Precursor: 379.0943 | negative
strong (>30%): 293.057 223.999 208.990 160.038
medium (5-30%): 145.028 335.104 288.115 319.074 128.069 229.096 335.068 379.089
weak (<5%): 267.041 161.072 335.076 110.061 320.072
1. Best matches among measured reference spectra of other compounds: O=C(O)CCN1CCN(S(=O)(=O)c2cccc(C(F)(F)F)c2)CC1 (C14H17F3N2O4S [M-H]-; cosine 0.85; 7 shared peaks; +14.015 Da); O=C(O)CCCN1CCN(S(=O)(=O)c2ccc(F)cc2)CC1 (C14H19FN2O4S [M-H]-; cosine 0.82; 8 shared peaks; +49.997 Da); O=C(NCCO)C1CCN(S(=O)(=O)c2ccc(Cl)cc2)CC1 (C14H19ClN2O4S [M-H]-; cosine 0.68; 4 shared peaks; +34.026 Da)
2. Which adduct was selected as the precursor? [M-H]-
3. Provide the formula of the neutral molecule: C15H19F3N2O4S
4. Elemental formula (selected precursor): C15H18F3N2O4S-
5. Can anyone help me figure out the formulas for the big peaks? 335.104 C14H18F3N2O2S-; 335.068 C13H14F3N2O3S-; 319.074 C13H14F3N2O2S-; 293.057 C11H12F3N2O2S-; 208.990 C7H4F3O2S-
6. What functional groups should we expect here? carboxylic acid; tertiary amine; sulfonamide; benzene ring; piperazine; trifluoromethyl
7. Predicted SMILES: O=C(O)CCCN1CCN(S(=O)(=O)c2cccc(C(F)(F)F)c2)CC1
8. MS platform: Bruker timsTOF Pro 2
9. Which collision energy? 40 eV
10. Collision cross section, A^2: 187.0
